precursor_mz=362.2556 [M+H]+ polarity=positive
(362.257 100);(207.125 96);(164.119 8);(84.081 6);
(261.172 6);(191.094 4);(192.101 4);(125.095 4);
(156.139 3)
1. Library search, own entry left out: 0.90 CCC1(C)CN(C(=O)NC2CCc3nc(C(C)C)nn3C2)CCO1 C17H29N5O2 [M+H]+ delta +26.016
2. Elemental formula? C19H31N5O2
3. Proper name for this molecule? 3-cyclobutoxy-N-[3-(propan-2-yl)-5H,6H,7H,8H-[1,2,4]triazolo[4,3-a]pyridin-6-yl]piperidine-1-carboxamide
4. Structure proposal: C1CC(NC(=O)N2CCCC(OC3CCC3)C2)Cn2c1nnc2C(C)C
5. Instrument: Bruker timsTOF Pro 2
6. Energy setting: 20/40/60 eV combined
7. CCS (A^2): 189.1
